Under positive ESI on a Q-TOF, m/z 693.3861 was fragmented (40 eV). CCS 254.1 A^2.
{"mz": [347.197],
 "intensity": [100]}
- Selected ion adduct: [2M+H]+
- What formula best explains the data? C19H26N2O4
- State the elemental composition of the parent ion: C38H53N4O8+
